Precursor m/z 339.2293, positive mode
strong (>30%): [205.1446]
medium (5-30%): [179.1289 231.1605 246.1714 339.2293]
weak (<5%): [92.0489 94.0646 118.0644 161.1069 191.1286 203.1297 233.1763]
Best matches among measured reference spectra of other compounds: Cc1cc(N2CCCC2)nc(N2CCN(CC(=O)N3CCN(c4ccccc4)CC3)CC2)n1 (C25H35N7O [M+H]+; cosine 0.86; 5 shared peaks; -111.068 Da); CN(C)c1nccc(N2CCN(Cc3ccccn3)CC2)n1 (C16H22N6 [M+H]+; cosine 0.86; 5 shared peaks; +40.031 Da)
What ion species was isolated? [M+H]+
Formula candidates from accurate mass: C19H26N6 (+0.4 ppm), C16H35FN2S2 (-1.6 ppm), C16H27FN6O (-3.0 ppm), C18H30F4O (-3.7 ppm); 12 CHNOPSFCl formulas within 5 ppm
What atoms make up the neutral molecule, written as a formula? C19H26N6
PRECURSOR_FORMULA: C19H27N6+
Main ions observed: 246.1714 C13H20N5+; 205.1446 C11H17N4+; 179.1289 C9H15N4+
Molecular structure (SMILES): Cc1cc(N2CCCC2)nc(N2CCN(Cc3cccnc3)CC2)n1
What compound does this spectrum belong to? 4-methyl-2-{4-[(pyridin-3-yl)methyl]piperazin-1-yl}-6-(pyrrolidin-1-yl)pyrimidine
MS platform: Orbitrap ID-X
Energy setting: 45% (normalized)
